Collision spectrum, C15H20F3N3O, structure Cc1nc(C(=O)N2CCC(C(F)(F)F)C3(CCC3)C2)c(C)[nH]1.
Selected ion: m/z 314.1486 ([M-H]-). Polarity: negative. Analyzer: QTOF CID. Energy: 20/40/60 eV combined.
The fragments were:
> 314.149 1.00 C15H19F3N3O-
> 294.143 0.48 C15H18F2N3O-
> 266.112 0.25 C13H14F2N3O-
> 124.057 0.15
> 226.099 0.14
> 246.105 0.05 C13H13FN3O-
> 104.051 0.05 C7H6N-
> 274.136 0.04 C15H17FN3O-
CCS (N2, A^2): 169.7
